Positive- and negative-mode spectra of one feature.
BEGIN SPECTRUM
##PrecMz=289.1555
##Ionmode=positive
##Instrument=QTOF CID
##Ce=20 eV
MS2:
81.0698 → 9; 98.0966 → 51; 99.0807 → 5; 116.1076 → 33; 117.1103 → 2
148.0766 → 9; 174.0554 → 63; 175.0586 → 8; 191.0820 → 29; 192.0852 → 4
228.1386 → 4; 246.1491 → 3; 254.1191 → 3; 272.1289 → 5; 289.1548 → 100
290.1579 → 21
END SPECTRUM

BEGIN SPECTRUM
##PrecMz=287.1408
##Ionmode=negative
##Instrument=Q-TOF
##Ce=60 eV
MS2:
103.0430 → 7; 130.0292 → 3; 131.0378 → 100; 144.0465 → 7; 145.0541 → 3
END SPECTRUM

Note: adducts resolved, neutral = 288.1482 from 289.1555 as [M+H]+, 288.1481 from 287.1408 as [M-H]-.
Formula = C16H20N2O3
Fragments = from the [M+H]+ precursor, 191.0820 C10H11N2O2+; 174.0554 C10H8NO2+; 116.1076 C6H14NO+; 98.0966 C6H12N+; 81.0698 C6H9+
Name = N-(2,2-dimethyloxolan-3-yl)-5-methoxy-1H-indole-2-carboxamide
Smiles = COc1ccc2[nH]c(C(=O)NC3CCOC3(C)C)cc2c1
